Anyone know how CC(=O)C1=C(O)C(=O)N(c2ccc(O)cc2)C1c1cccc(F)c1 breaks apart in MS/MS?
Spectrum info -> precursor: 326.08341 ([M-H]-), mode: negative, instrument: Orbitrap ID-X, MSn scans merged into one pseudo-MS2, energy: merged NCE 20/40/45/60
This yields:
S (> 30 %): 78.03486, 101.03965, 121.04579, 134.02465, 135.06147, 326.08242. M (5–30 %): 106.02988, 163.05604.
